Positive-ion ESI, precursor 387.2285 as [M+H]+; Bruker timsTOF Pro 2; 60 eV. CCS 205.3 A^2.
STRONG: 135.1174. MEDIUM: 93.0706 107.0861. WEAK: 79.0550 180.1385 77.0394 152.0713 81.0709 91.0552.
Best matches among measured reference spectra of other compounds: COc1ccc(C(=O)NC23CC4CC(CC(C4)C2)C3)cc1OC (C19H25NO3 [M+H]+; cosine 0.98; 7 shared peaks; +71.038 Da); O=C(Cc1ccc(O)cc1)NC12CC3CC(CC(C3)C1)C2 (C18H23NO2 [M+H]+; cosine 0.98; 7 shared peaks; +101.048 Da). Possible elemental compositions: C14H32ClFN6O3 (+1.0 ppm), C22H30N2O4 (+1.7 ppm), C20H35O5P (-2.6 ppm), C13H29F3N8S (+6.3 ppm); 59 CHNOPSFCl formulas within 10 ppm. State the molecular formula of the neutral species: C22H30N2O4. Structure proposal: COc1ccc(NC(=O)CCNC(=O)C23CC4CC(CC(C4)C2)C3)cc1OC.
